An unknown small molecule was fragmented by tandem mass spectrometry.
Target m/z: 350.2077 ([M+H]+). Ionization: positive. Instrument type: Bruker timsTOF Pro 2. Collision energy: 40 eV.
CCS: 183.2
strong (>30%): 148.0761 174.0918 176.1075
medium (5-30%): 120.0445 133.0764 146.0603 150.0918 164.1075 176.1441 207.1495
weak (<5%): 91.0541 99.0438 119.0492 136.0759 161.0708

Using [M+H]+, the arithmetic 350.2077 - 1.0073 gives 349.2004 Da for M.
Formula: C18H27N3O4, +0.8 ppm, RDBE 7 (one of 28 candidates at 10 ppm).
With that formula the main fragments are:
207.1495 C12H19N2O+, loss of C6H9NO3
176.1075 C11H14NO+, loss of C7H14N2O3
174.0918 C11H12NO+, loss of C7H16N2O3
150.0918 C9H12NO+, loss of C9H16N2O3
148.0761 C9H10NO+, loss of C9H18N2O3
146.0603 C9H8NO+, loss of C9H20N2O3
120.0445 C7H6NO+, loss of C11H22N2O3
Substructure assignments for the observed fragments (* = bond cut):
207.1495 *N(C)CC1CN(CC)c2ccccc2O1
176.1075 *CC1CN(CC)c2ccccc2O1
174.0918 *CC1CN(CC)c2ccccc2O1
150.0918 *CN(CC)c1ccccc1O*
Identified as CCN1CC(CN(C)C(=O)NCC2COCCO2)Oc2ccccc21 (molecular formula C18H27N3O4).
